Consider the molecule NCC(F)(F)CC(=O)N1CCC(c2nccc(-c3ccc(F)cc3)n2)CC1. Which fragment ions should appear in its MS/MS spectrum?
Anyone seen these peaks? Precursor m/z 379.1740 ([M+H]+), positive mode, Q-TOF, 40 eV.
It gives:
138.0731(2),
188.0884(3),
201.0838(4),
212.0708(3),
213.0815(6),
241.1139(97),
256.1234(12),
258.1414(19),
294.1426(4),
314.1339(3),
314.1440(4),
342.1412(100)
